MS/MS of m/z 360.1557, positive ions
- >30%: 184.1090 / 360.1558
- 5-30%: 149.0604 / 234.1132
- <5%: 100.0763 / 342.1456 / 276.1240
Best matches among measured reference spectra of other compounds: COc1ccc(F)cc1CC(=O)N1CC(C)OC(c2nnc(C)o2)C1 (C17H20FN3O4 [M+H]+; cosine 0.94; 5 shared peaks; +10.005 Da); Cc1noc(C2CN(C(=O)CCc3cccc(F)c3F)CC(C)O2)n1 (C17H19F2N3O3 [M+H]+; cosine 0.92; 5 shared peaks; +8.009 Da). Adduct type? [M+H]+. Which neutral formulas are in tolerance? C17H27FNO2PS (0.0 ppm), C18H21N3O5 (+0.8 ppm), C15H22FN3O6 (-2.3 ppm), C19H22FN3OS (+4.6 ppm), C11H26FN5O3S2 (+6.4 ppm); 71 CHNOPSFCl formulas within 10 ppm. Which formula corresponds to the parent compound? C18H21N3O5. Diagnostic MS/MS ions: 100.0763 = methylene-morpholinium. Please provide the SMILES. Cc1nnc(C2CN(C(=O)Cc3ccc4c(c3)OCCO4)CC(C)O2)o1. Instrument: Bruker timsTOF Pro 2. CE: 20 eV. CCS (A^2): 179.2.
